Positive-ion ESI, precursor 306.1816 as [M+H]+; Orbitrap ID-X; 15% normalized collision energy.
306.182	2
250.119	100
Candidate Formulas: C16H23N3O3 (+1.3 ppm), C14H28NO4P (-4.2 ppm), C15H28ClNO3 (-4.7 ppm); 8 CHNOPSFCl formulas within 5 ppm
Formula: C16H23N3O3
Fragments: 250.119 C12H16N3O3+
Groups: carbamate
Smiles: CC(C)(C)OC(=O)N1CC(Cn2nc3c(cc2=O)CCC3)C1
